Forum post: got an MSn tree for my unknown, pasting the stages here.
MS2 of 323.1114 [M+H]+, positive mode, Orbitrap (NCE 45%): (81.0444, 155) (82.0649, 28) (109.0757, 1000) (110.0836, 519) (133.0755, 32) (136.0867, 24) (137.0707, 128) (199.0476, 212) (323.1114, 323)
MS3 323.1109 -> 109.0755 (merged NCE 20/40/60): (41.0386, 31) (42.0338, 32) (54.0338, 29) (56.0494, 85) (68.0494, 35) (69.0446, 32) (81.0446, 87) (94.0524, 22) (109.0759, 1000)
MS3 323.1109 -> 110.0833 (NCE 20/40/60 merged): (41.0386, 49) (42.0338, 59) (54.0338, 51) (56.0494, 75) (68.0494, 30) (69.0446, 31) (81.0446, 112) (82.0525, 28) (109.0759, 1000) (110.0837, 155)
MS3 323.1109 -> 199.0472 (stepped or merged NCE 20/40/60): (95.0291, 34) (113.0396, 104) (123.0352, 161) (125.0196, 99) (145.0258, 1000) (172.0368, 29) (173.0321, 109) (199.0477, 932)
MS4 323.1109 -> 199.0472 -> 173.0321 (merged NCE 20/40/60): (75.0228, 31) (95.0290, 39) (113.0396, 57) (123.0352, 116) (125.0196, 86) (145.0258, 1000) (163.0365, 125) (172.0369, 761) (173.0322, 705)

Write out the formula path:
C15H14F3N4O+ -(C9H5F3N2O)-> C6H9N2+
C15H14F3N4O+ -(C9H4F3N2O)-> C6H10N2+
C15H14F3N4O+ -(C6H8N2O)-> C9H6F3N2+ -(C2H2)-> C7H4F3N2+
Formula	C15H13F3N4O
Smiles	CCc1nccn1Cc1nc(-c2cccc(C(F)(F)F)c2)no1
Name	5-[(2-ethyl-1H-imidazol-1-yl)methyl]-3-[3-(trifluoromethyl)phenyl]-1,2,4-oxadiazole
